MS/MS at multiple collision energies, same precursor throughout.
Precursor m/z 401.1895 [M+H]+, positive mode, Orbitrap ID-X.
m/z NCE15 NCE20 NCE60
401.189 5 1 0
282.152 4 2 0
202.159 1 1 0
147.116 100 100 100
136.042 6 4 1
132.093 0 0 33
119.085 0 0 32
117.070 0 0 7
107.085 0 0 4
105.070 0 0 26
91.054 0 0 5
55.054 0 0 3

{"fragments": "147.116 C11H15+; 132.093 C10H12+; 119.085 C9H11+", "formula": "C22H28N2O3S", "smiles": "C1C(N(Cc2ccc(C(C)(C)C)cc2)C(=O)Nc2ccccc2)CCS1(=O)=O"}
